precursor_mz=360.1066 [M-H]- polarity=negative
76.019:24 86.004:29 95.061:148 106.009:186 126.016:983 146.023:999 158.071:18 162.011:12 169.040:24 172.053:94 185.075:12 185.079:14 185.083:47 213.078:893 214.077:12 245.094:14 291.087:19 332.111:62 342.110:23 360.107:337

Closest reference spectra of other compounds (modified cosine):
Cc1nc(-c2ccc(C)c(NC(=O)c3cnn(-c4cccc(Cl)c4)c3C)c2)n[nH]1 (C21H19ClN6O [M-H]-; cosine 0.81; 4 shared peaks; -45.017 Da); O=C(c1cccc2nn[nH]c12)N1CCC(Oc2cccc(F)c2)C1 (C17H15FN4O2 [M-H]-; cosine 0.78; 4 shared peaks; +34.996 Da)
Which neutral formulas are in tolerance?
C17H14F3N5O (-3.2 ppm), C19H17F2NO4 (+3.6 ppm), C20H18F3NS (+7.4 ppm); 94 CHNOPSFCl formulas within 10 ppm
Assigned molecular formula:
C17H14F3N5O
Write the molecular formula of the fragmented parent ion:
C17H13F3N5O-
MS2 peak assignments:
213.078 C11H9N4O-; 146.023 C6H3F3N-; 126.016 C6H2F2N-
Structure, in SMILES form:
Cc1cc(C)n(-c2ccc(NC(=O)c3ccc(C(F)(F)F)cn3)cn2)n1
Which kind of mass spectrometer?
Bruker timsTOF Pro 2
Collision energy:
40 eV
CCS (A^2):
190.1
